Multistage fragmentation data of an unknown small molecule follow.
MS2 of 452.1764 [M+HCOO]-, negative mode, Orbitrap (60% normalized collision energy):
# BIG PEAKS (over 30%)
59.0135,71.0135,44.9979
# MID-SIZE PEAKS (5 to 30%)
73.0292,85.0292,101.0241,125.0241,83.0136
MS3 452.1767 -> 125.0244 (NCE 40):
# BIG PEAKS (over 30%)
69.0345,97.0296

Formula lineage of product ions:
C18H30NO12- -(C12H25NO9)-> C6H5O3-
Formula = C17H29NO10
Smiles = CC(C)C(C#N)OC1OC(COC2OC(C)C(O)C(O)C2O)C(O)C(O)C1O
